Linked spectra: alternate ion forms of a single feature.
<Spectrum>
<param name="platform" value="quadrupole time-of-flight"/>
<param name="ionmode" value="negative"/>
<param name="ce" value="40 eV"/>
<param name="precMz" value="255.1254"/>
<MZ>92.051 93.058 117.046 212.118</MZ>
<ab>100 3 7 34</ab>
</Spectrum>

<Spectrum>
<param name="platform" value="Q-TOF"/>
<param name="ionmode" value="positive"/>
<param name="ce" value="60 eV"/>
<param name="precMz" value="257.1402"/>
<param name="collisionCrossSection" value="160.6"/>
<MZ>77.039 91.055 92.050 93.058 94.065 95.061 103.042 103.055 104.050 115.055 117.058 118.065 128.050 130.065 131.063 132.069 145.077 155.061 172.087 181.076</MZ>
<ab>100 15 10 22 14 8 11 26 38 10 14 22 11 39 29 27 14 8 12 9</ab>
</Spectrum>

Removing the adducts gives 256.1327 from 255.1254 as [M-H]-; 256.1329 from 257.1402 as [M+H]+.
FORMULA	C14H16N4O
FRAGMENTS	from the [M-H]- precursor, 212.118 C13H14N3-; 117.046 C7H5N2-
SMILES	Cc1c(C2CC2)nn(-c2ccccc2)c1NC(N)=O
